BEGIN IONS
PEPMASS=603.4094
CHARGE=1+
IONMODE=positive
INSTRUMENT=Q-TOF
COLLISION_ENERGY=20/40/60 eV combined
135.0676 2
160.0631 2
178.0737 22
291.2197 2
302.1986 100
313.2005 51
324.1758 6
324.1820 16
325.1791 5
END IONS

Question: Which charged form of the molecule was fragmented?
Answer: [2M+Na]+
Question: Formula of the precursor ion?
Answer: C32H52N8NaO2+
Question: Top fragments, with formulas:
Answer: 313.2005 C16H26N4NaO+
Question: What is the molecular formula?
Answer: C16H26N4O
Question: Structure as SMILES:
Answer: CCCn1cc(NC(=O)N2CC3(CCC3)C2C(C)C)cn1
Question: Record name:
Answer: 1-(propan-2-yl)-N-(1-propyl-1H-pyrazol-4-yl)-2-azaspiro[3.3]heptane-2-carboxamide
